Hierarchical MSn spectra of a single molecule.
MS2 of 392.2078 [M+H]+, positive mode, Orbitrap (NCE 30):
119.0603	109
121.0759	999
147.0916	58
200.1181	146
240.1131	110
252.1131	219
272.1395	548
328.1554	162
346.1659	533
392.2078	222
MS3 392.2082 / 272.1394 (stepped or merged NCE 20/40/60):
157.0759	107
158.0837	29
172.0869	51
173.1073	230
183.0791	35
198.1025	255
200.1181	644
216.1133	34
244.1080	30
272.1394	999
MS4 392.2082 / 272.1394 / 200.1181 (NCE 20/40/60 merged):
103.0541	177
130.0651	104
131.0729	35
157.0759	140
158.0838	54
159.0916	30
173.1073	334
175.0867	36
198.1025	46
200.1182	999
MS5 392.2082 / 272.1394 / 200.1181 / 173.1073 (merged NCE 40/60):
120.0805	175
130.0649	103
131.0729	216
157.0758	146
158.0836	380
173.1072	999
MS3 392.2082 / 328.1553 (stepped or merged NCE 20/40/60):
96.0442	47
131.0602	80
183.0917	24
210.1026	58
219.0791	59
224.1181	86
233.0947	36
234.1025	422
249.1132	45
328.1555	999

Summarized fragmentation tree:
C22H26N5O2+, minus C7H8N2 gives C15H18N3O2+, minus C3H4O2 gives C12H14N3+, minus CHN gives C11H13N2+
C22H26N5O2+, minus C2H8O2 gives C20H18N5+
Question: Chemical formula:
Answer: C22H25N5O2
Question: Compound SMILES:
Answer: CCOC(=O)c1nc2cc(C)c(C)cc2nc1N1CCN(c2ccccn2)CC1
Question: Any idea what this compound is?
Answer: ETHYL 6,7-DIMETHYL-3-[4-(PYRIDIN-2-YL)PIPERAZIN-1-YL]QUINOXALINE-2-CARBOXYLATE
